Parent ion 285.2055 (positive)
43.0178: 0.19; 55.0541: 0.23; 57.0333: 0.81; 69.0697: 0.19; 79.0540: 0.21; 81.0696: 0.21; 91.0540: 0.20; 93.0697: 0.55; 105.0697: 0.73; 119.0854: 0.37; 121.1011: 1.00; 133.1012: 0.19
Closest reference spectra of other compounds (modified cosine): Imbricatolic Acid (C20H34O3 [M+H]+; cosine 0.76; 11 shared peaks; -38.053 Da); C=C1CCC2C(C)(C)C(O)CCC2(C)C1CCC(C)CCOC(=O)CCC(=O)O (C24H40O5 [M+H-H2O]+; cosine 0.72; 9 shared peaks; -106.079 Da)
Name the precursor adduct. [M+H]+
Formula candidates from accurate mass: C16H28O4 (-1.9 ppm), C17H29FS (+2.9 ppm), C9H25FN6O3 (+3.5 ppm)
Write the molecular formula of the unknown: C16H28O4
Determine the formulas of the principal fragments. 121.1011 C9H13+, 119.0854 C9H11+, 105.0697 C8H9+, 93.0697 C7H9+, 57.0333 C3H5O+
Annotation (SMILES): CCCCCCC1OC23OC1CCC2CCC(O)C3O
MS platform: Orbitrap ID-X
Which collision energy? NCE 60%
